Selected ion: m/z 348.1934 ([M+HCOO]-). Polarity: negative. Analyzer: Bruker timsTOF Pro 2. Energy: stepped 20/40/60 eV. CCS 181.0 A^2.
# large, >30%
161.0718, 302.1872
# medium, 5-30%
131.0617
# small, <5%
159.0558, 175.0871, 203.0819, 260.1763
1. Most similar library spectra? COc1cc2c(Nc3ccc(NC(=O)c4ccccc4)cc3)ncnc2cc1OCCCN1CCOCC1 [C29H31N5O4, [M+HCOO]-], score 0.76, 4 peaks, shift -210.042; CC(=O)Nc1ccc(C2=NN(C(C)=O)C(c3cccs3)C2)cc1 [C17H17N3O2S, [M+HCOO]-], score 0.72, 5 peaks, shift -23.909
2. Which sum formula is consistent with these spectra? C17H25N3O2
3. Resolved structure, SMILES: CC(=O)Nc1ccc(C)cc1NCC(=O)N1CCC(C)CC1
